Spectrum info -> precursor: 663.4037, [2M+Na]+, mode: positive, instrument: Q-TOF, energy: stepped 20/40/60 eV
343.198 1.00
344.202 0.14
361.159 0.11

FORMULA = C16H27F3N2O
